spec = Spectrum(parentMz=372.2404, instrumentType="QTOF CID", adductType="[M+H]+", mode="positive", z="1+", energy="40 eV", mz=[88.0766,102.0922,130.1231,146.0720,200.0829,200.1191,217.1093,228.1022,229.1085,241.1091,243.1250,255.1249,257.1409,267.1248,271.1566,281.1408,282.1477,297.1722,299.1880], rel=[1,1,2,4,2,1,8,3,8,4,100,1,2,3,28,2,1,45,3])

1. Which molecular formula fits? C20H29N5O2
2. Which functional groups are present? methoxy; tertiary amine; aniline nitrogen; pyridine; piperazine; pyrimidine
3. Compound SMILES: COCCN1CCN(c2ccc(-c3nc(CC)cc(=O)[nH]3)cn2)CC1CC
